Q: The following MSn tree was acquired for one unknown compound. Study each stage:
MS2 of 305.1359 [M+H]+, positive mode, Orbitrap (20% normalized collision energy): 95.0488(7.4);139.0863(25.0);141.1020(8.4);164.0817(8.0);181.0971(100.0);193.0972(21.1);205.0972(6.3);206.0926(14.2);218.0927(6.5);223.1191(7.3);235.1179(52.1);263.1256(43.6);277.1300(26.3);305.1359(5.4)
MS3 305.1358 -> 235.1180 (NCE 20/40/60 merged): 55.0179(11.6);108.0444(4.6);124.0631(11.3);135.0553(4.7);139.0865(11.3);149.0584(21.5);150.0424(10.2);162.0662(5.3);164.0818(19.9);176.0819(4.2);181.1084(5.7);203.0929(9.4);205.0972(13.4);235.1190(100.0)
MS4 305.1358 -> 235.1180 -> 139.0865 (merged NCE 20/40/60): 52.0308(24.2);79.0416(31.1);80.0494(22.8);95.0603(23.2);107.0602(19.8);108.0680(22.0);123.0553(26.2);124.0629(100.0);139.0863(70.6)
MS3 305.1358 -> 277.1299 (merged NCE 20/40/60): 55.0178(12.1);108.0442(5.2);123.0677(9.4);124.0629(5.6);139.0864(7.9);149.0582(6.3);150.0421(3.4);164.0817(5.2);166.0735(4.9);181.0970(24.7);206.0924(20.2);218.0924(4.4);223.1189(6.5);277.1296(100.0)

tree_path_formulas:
C13H17N6O3+ -(N2)-> C13H17N4O3+
Question: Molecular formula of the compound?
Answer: C13H16N6O3
Question: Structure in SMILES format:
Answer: COc1ccc(NC(C)=O)cc1NC(=O)CCn1cnnn1
